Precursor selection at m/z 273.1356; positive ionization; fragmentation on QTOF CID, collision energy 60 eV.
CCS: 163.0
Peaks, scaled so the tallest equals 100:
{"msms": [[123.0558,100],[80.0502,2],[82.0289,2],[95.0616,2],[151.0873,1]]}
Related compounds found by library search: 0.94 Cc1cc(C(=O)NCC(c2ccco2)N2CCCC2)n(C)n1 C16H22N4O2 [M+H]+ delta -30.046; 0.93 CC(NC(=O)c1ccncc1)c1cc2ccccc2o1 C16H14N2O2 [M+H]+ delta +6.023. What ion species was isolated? [M+H]+. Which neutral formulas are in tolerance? C8H22Cl2N6 (+0.1 ppm), C9H19F3N4S (+0.3 ppm), C14H16N4O2 (+3.7 ppm), C11H20ClF3N2 (+5.9 ppm), C13H20O6 (+8.6 ppm); 20 CHNOPSFCl formulas within 10 ppm. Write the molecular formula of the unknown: C14H16N4O2. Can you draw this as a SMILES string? Cc1ccc2c(n1)OCCN2C(=O)c1cnn(C)c1C.
